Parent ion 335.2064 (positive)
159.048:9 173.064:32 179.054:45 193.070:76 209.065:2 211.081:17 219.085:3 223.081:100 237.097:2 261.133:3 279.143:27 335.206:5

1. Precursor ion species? [M+H]+
2. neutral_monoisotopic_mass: 334.1980
3. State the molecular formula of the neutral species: C15H25F3N4O
4. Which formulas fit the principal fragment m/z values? 279.143 C11H18F3N4O+, 261.133 C11H16F3N4+, 223.081 C7H10F3N4O+, 193.070 C6H8F3N4+, 179.054 C5H6F3N4+, 173.064 C6H7F2N4+
5. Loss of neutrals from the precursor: C4H8 (butene) to 279.143
6. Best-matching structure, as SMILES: CC(C)Cn1c(CC(F)(F)F)nnc1N1CCOC(C(C)C)C1
7. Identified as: 4-[4-(2-methylpropyl)-5-(2,2,2-trifluoroethyl)-4H-1,2,4-triazol-3-yl]-2-(propan-2-yl)morpholine
8. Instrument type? Bruker timsTOF Pro 2
9. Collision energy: 40 eV
10. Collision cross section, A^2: 176.0
